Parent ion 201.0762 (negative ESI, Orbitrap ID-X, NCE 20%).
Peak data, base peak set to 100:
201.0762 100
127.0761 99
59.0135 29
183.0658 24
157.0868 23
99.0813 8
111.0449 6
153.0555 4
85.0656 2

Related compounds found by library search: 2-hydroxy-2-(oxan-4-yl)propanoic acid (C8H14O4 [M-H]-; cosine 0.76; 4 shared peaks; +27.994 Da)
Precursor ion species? [M-H]-
Formulas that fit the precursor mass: C9H14O5 (-3.2 ppm), C5H10F4N4 (-3.4 ppm), C10H15FOS (+3.5 ppm)
Neutral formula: C9H14O5
Fragment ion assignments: 183.0658 C9H11O4-; 157.0868 C8H13O3-; 127.0761 C7H11O2-; 99.0813 C6H11O-; 59.0135 C2H3O2-
Substructure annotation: carboxylic acid; lactone; alcohol
Structure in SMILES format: CCC(C)(O)C1(C(=O)O)COC(=O)C1
